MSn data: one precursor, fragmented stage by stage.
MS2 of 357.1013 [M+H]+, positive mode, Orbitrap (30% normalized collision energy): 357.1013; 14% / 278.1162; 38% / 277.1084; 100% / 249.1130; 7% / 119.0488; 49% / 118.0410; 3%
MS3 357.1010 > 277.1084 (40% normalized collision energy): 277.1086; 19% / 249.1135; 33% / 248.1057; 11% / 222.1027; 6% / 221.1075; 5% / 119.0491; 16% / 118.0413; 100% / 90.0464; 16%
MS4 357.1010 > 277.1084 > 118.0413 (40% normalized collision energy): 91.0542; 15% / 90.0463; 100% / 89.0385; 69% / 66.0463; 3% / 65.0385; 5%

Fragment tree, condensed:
C17H17N4O3S+ -(CH4O2S)-> C16H13N4O+ -(C8H7N4)-> C8H6O+
1. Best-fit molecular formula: C17H16N4O3S
2. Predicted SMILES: CS(=O)(=O)Cc1ccc(C(=O)Nc2cccc(-c3ncn[nH]3)c2)cc1
